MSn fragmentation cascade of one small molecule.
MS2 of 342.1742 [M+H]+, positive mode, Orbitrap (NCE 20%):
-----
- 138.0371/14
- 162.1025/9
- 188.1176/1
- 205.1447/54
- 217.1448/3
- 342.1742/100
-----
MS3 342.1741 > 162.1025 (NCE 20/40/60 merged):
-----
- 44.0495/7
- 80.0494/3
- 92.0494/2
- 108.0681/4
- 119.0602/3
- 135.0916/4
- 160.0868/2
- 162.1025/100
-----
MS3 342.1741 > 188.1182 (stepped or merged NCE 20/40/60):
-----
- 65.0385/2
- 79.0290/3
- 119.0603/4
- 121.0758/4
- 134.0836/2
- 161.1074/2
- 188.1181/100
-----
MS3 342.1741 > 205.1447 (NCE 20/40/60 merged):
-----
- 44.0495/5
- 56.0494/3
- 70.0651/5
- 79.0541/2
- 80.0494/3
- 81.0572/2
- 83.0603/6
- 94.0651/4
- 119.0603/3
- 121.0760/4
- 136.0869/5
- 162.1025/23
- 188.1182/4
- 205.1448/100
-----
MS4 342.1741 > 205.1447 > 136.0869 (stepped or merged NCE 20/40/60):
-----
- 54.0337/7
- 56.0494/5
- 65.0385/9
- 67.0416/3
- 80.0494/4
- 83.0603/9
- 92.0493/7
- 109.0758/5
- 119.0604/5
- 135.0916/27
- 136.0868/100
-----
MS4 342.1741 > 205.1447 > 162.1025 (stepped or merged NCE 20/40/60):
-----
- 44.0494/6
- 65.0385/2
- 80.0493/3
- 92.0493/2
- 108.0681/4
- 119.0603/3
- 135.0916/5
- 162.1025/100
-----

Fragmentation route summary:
C18H24N5S+ -(C9H12N2S)-> C9H12N3+
C18H24N5S+ -(C7H10N2S)-> C11H14N3+
C18H24N5S+ -(C7H7NS)-> C11H17N4+ -(C4H7N)-> C7H10N3+
C18H24N5S+ -(C7H7NS)-> C11H17N4+ -(C2H5N)-> C9H12N3+
formula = C18H23N5S
smiles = c1cc(N2CCN(Cc3nc4c(s3)CCC4)CC2)nnc1C1CC1
